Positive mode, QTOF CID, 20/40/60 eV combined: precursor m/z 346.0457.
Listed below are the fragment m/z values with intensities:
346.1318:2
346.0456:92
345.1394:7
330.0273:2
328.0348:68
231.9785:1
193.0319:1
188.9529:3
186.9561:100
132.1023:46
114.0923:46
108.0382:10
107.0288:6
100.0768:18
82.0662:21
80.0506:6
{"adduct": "[M+H]+", "neutral_mass": "345.0376", "precursor_ion": "C14H18BrFNO3+", "fragments": "328.0348 C14H16BrFNO2+; 186.9561 C7H5BrF+; 132.1023 C6H14NO2+; 114.0923 C6H12NO+; 108.0382 C7H5F+; 107.0288 C7H4F+; 100.0768 C5H10NO+; 82.0662 C5H8N+", "neutral_losses": "H2O (water) to 328.0348", "formula": "C14H17BrFNO3", "rdbe": "6", "groups": "amide; alcohol; methoxy; benzene ring; pyrrolidine; aryl fluoride; aryl bromide", "smiles": "COC1CC(CO)N(C(=O)Cc2ccc(F)c(Br)c2)C1"}
